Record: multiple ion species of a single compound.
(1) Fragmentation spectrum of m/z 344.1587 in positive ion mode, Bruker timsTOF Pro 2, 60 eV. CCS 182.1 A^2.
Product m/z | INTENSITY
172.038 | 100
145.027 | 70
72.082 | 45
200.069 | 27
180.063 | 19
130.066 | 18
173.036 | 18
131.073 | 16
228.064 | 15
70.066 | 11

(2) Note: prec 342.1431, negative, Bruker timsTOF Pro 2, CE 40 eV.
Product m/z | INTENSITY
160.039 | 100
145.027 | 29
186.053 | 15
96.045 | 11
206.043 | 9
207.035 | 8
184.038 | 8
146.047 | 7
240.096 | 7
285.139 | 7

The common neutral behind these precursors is 343.1514 from 344.1587 as [M+H]+; 343.1504 from 342.1431 as [M-H]-.
Elemental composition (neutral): C16H20F3N3O2
Key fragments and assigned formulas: from the [M-H]- precursor, 186.053 C9H7F3N-, 184.038 C9H5F3N-, 160.039 C7H5F3N-, 145.027 C7H4F3-, 96.045 C5H6NO-
Compound: N-methyl-3-[methyl({2-oxo-1-[4-(trifluoromethyl)phenyl]pyrrolidin-3-yl})amino]propanamide
Putative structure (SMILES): CNC(=O)CCN(C)C1CCN(c2ccc(C(F)(F)F)cc2)C1=O
